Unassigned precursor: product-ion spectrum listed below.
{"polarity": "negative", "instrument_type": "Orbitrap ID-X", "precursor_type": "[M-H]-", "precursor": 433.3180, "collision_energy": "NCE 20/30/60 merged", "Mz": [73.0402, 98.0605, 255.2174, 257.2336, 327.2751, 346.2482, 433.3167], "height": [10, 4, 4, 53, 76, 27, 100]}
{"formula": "C24H42N4O3", "class": "Carboxylic acids and derivatives / Amino acids, peptides, and analogues", "name": "Philanthotoxin-74", "smiles": "C(CCCCCNCCCCN)CNC(=O)C(Cc1ccc(O)cc1)NC(=O)CCC"}
